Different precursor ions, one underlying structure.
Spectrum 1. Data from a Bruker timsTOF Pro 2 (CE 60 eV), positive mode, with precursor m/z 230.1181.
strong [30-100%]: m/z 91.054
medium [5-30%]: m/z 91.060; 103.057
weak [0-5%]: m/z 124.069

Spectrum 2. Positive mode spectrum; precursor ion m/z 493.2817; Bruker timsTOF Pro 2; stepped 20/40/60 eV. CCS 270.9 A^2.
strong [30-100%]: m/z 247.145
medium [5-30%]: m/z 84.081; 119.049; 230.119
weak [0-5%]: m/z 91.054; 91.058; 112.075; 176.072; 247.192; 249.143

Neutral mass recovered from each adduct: 246.1374 from 230.1181 as [M+H-NH3]+; 246.1372 from 493.2817 as [2M+H]+.
Formula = C14H18N2O2
Fragments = from the [M+H-NH3]+ precursor, 91.054 C7H7+
Name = 1-(2,3-dihydro-1-benzofuran-2-carbonyl)piperidin-4-amine
Smiles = NC1CCN(C(=O)C2Cc3ccccc3O2)CC1
